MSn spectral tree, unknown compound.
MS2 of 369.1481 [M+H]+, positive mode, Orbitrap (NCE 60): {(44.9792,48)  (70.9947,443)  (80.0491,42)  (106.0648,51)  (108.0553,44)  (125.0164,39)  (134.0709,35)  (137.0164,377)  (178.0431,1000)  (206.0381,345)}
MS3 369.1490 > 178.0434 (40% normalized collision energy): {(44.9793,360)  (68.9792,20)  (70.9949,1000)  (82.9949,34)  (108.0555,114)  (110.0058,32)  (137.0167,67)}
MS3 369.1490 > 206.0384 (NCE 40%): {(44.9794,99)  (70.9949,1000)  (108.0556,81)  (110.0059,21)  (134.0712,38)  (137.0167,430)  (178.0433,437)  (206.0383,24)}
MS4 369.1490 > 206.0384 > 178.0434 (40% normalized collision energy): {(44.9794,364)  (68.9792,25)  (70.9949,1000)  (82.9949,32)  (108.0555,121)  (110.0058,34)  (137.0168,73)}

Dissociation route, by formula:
C18H21N6OS+ -(C10H13N3O)-> C8H8N3S+
C18H21N6OS+ -(C9H13N3)-> C9H8N3OS+ -(CO)-> C8H8N3S+
FORMULA: C18H20N6OS
SMILES: Cc1nc(-c2cnn(C)c2)sc1C(=O)N1CCNCC1c1cccnc1
